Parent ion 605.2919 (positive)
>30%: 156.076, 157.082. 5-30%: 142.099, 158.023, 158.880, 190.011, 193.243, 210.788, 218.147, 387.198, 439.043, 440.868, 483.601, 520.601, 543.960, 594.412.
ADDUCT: [2M+H]+
FORMULA: C20H18N2O
INSTRUMENT: Bruker timsTOF Pro 2
COLLISION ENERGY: 60 eV
CCS: 229.7
